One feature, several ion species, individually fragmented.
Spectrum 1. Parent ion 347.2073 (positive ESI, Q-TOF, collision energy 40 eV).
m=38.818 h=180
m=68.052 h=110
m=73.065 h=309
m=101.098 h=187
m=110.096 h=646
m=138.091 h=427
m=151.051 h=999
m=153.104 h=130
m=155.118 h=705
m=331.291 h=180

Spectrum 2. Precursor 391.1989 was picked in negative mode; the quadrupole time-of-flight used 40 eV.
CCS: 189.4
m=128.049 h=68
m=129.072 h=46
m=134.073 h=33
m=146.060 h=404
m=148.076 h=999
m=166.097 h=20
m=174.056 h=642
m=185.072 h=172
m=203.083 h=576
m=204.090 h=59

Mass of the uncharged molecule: 346.2000 from 347.2073 as [M+H]+; 346.2007 from 391.1989 as [M+HCOO]-.
formula: C18H26N4O3
fragments: from the [M+H]+ precursor, 155.118 C8H15N2O+, 151.051 C7H7N2O2+, 138.091 C8H12NO+, 110.096 C7H12N+, 73.065 C4H9O+
name: N-{2-[3-(methylcarbamoyl)phenyl]ethyl}-octahydropyrazino[2,1-c][1,4]oxazine-8-carboxamide
smiles: CNC(=O)c1cccc(CCNC(=O)N2CCN3CCOCC3C2)c1
